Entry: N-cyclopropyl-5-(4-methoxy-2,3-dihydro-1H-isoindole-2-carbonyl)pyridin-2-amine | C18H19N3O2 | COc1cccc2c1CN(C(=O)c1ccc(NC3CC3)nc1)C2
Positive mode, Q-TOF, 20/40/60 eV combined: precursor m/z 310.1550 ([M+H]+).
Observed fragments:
**short** 91.0547	106.0294	117.0577	118.0609	135.0901	147.0576	161.0715
**medium** 78.0343	94.0654	119.0609	136.0760	148.0755
**tall** 163.0870	310.1558
Collision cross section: 183.5
